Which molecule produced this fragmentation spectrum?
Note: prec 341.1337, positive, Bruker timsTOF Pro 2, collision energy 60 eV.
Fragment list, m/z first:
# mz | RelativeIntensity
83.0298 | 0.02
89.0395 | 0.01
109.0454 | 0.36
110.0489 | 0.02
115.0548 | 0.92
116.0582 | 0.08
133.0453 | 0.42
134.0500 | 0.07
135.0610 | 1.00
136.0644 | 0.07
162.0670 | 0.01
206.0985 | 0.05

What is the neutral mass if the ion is [M+H]+? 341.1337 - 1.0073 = 340.1264 Da.
Mass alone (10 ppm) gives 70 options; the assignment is C16H21FN2O3S, error +2.2 ppm, RDBE 7.
Explained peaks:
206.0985 C12H13FNO+, loss of C4H9NO2S
135.0610 C9H8F+, loss of C7H14N2O3S
133.0453 C9H6F+, loss of C7H16N2O3S
115.0548 C9H7+, loss of C7H15FN2O3S
109.0454 C7H6F+, loss of C9H16N2O3S; fluorobenzyl
The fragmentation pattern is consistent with O=C(NCCN1CCS(=O)(=O)CC1)C1(c2ccccc2F)CC1, formula C16H21FN2O3S.
